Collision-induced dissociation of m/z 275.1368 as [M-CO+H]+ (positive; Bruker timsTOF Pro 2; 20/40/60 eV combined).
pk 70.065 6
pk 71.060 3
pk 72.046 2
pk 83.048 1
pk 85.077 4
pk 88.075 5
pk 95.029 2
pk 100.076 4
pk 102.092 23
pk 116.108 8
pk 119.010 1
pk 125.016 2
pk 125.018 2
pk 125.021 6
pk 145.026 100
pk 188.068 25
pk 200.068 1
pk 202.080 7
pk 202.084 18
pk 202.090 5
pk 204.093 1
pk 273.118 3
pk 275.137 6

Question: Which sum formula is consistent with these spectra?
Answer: C14H17F3N2O2
Question: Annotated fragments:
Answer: 202.084 C10H11F3N+; 188.068 C9H9F3N+; 145.026 C7H4F3+; 116.108 C6H14NO+; 102.092 C5H12NO+; 88.075 C4H10NO+; 85.077 C4H9N2+; 70.065 C4H8N+
Question: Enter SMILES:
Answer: N1(CCOC)CCN(Cc2cc(F)c(F)cc2F)CC1=O
